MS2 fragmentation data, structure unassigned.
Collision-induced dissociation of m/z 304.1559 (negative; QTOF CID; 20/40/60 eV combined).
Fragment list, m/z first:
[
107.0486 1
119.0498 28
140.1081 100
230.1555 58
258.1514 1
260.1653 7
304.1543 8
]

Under [M-H]-, neutral M equals 304.1559 + 1.0073 = 305.1632 Da.
10 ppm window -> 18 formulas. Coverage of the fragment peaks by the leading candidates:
C10H23N7O2S -0.7 ppm, 100%
C17H23NO4 +1.5 ppm, 99%
C11H24N5O3P +4.9 ppm, 99%
C10H20FN7O3 +6.6 ppm, 99%
Tied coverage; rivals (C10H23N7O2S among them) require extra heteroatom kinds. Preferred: C17H23NO4, +1.5 ppm, RDBE 7.
Peak-by-peak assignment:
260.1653 C16H22NO2-, loss of carbon dioxide (CO2)
230.1555 C15H20NO-, loss of C2H2O3
140.1081 C8H14NO-, loss of C9H8O3
119.0498 C8H7O-, loss of C9H15NO3
Possible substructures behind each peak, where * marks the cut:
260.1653 *c1cc(CNC(=O)C2CCCC(C)C2)ccc1OC
230.1555 *c1ccc(CNC(=O)C2CCCC(C)C2)cc1*
140.1081 *NC(=O)C1CCCC(C)C1
119.0498 *Cc1ccc(OC)c(*)c1
All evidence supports C17H23NO4 with the connectivity COc1ccc(CNC(=O)C2CCCC(C)C2)cc1C(=O)O.
